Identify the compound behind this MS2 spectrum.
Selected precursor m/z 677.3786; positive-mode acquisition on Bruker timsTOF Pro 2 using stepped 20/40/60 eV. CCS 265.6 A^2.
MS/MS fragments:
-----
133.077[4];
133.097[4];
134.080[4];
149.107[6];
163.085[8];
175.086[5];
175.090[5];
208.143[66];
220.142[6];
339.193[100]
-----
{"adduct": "[2M+H]+", "formula": "C18H22N6O", "smiles": "CCN1C(=O)CCC(CNc2cc(C#N)ccn2)C1c1cnn(C)c1"}
